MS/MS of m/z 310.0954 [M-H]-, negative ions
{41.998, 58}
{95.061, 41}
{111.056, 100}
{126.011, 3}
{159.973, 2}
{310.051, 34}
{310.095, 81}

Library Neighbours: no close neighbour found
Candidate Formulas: C12H20ClF2N3S (-2.5 ppm), C13H18N3O4P (-2.6 ppm), C14H18ClN3O3 (-3.2 ppm), C11H21NO7S (-3.8 ppm), C12H17ClF3N3O (+4.7 ppm); 20 CHNOPSFCl formulas within 5 ppm
Formula: C14H18ClN3O3
Precursor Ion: C14H17ClN3O3-
Fragments: 111.056 C5H7N2O-; 95.061 C5H7N2-; 41.998 CNO-
Smiles: CCOC(=O)N1CCN(C(=O)Nc2cccc(Cl)c2)CC1
Instrument: Orbitrap ID-X
Collision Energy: stepped or merged NCE 20/30/45/60
